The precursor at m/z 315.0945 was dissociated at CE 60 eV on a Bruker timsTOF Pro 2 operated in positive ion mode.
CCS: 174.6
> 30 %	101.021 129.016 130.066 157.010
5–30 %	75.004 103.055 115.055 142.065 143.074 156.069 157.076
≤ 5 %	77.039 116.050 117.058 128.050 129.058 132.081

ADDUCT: [M+H]+
FORMULA: C17H12F2N2O2
GROUPS: amide, phenol, benzene ring, pyridine, aryl fluoride
SMILES: O=C(NCc1ccnc2ccccc12)c1cc(F)c(O)c(F)c1
NAME: 3,5-difluoro-4-hydroxy-N-[(quinolin-4-yl)methyl]benzamide
